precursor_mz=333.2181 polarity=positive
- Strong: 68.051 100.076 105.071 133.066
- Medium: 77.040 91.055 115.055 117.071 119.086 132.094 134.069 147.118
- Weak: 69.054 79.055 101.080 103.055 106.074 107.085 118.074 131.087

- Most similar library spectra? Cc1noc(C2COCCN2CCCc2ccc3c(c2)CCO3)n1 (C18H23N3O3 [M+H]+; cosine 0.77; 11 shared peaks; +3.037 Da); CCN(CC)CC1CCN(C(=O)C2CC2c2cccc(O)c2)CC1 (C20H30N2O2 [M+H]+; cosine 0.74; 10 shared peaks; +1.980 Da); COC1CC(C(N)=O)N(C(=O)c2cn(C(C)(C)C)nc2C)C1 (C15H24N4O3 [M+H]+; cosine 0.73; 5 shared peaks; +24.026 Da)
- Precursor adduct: [M+H]+
- neutral_monoisotopic_mass: 332.2100
- Which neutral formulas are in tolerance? C12H28N8OS (+0.4 ppm), C19H28N2O3 (+2.5 ppm), C14H28F4N2O2 (+6.4 ppm), C16H32N2O3S (-7.6 ppm), C19H31ClF2 (+7.8 ppm); 19 CHNOPSFCl formulas within 10 ppm
- Which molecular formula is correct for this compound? C19H28N2O3
- Key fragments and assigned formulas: 133.066 C9H9O+; 100.076 C5H10NO+; 68.051 C4H6N+
- Any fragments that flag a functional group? 91.055 = benzyl/tropylium; 77.040 = phenyl
- SMILES: CC(C)(C)c1ccc(CCC(=O)N2CC(OC)CC2C(N)=O)cc1
- Instrument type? Bruker timsTOF Pro 2
- Which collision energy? 60 eV
- Collision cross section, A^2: 177.9
